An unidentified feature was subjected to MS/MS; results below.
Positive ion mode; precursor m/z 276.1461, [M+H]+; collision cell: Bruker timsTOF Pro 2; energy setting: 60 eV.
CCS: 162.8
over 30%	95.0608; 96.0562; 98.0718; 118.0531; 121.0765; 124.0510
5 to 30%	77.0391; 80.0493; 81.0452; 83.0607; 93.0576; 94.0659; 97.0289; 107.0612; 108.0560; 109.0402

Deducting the [M+H]+ adduct from the precursor gives 276.1461 - 1.0073 = 275.1388 Da.
11 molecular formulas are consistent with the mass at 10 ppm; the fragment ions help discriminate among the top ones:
C10H18FN5O3 -2.0 ppm, 100%
C13H17N5O2 +2.2 ppm, 100%
C11H22N3O3P -3.8 ppm, 100%
Tied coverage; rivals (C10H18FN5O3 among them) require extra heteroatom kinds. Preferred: C13H17N5O2, +2.2 ppm, RDBE 8.
MS2 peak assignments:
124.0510 C5H6N3O+, loss of C8H12N2O
121.0765 C7H9N2+, loss of C6H9N3O2
118.0531 C7H6N2+, loss of C6H12N3O2
98.0718 C4H8N3+, loss of C9H10N2O2
96.0562 C4H6N3+, loss of C9H12N2O2
95.0608 C5H7N2+, loss of C8H11N3O2
81.0452 C4H5N2+, loss of C9H13N3O2
Spectrum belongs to (2S,3S)-2-(1-methyl-1H-pyrazol-4-yl)-N-(3-methyl-1H-pyrazol-5-yl)oxolane-3-carboxamide (C13H17N5O2); structure given as Cc1cc(NC(=O)C2CCOC2c2cnn(C)c2)[nH]n1.
